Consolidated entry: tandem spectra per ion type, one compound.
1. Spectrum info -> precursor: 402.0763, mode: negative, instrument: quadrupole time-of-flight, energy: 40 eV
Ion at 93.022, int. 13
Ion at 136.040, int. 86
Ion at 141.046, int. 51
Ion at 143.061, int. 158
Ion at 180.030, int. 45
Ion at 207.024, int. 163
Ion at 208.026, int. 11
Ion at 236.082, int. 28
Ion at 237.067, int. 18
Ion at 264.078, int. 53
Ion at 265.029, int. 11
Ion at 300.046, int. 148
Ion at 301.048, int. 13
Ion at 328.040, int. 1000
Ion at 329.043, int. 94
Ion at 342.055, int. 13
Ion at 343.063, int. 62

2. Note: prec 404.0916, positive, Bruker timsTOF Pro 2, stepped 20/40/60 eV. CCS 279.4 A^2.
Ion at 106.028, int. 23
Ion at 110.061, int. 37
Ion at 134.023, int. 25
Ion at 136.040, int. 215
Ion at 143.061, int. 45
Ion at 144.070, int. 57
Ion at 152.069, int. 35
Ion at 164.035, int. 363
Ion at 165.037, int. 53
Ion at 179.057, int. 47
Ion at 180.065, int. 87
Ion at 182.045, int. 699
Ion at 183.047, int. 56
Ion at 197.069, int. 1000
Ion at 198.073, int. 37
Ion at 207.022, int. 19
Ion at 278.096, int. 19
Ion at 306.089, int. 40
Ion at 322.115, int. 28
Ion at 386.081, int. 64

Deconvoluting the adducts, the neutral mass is 403.0836 from 402.0763 as [M-H]-; 403.0843 from 404.0916 as [M+H]+.
Provide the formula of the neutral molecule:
C18H17N3O6S
Which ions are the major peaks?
from the [M+H]+ precursor, 386.081 C18H16N3O5S+, 182.045 C8H8NO4+, 180.065 C9H10NO3+, 164.035 C8H6NO3+, 136.040 C7H6NO2+
Identify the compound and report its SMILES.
COc1cc(C(=O)O)cc(NS(=O)(=O)c2cnn(-c3ccccc3)c2)c1OC
